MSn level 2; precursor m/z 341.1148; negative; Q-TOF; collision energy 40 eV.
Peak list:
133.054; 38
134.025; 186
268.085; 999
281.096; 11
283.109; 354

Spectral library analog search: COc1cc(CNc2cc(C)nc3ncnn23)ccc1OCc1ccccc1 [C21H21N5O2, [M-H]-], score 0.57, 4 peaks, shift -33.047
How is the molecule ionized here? [M-H]-
Possible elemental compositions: C9H20F2N8S2 (+0.1 ppm), C18H18N2O5 (+1.5 ppm), C18H18F4O2 (-6.5 ppm), C11H23N2O8P (+8.4 ppm); 79 CHNOPSFCl formulas within 10 ppm
Give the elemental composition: C18H18N2O5
Which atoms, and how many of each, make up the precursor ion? C18H17N2O5-
Contained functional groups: carboxylic acid, amide, benzene ring, pyridine
Putative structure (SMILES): CN(C(=O)c1cc(C2CC2)[nH]c(=O)c1)c1ccc(OCC(=O)O)cc1
What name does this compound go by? 2-[4-(N-methyl-6-cyclopropyl-2-oxo-1,2-dihydropyridine-4-amido)phenoxy]acetic acid
